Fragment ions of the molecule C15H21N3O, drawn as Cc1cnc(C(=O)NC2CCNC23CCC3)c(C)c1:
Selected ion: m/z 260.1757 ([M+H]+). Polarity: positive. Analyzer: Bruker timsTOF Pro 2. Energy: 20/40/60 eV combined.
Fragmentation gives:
>30%: 106.0658 [C7H8N+], 260.1764 [C15H22N3O+] | 5-30%: 77.0394 [C6H5+], 110.0973 [C7H12N+], 134.0612 [C8H8NO+], 231.1501 [C14H19N2O+], 243.1498 [C15H19N2O+]
Ion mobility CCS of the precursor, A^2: 163.3
